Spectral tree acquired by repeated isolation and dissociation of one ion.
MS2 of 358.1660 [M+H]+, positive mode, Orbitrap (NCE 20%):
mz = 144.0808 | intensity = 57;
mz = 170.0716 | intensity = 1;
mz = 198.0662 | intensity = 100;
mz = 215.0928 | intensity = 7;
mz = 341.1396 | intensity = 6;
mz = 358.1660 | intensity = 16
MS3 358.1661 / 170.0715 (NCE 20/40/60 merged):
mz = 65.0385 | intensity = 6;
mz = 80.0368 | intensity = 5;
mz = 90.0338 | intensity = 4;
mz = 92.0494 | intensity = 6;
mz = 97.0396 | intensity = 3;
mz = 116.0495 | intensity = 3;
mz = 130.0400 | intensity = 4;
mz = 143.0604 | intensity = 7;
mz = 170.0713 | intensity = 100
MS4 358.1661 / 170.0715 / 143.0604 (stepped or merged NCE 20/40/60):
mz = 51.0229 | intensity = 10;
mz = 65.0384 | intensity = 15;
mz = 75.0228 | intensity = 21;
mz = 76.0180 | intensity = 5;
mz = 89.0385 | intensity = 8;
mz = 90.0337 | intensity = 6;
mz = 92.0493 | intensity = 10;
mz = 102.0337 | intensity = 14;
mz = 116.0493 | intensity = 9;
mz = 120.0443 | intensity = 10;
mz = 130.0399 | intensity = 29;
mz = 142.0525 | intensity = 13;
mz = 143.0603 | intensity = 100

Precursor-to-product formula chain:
C21H20N5O+, minus C11H12N2O gives C10H8N3+, minus CHN gives C9H7N2+
1. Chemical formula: C21H19N5O
2. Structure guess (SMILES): O=C(NCCc1c[nH]c2ccccc12)c1cccc(Nc2ncccn2)c1
